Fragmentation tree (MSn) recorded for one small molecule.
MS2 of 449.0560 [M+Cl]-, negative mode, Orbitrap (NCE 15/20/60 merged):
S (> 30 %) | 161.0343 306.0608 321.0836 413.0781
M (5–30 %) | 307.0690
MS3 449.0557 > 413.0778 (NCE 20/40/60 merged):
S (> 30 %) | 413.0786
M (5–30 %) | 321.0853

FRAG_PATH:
C18H17ClF3N2O4S- -(ClH)-> C18H16F3N2O4S-
Q: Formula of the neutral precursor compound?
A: C18H17F3N2O4S
Q: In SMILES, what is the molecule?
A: COc1ccc(N2CCCS2(=O)=O)cc1NC(=O)c1cccc(C(F)(F)F)c1
